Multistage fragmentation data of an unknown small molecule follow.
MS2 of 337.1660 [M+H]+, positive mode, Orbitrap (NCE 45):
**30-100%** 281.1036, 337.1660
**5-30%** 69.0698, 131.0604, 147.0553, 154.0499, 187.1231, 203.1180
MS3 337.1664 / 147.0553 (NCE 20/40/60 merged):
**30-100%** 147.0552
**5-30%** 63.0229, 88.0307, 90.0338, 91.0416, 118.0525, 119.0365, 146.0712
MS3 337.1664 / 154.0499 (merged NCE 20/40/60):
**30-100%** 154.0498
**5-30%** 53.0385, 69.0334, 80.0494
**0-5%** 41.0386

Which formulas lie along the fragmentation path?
C19H21N4O2+, minus C11H14N2O gives C8H7N2O+
Q: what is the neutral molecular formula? C19H20N4O2
Give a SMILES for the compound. c1cc(N2CCCCC2)ccc1-c1noc(-c2cc(C3CC3)on2)n1
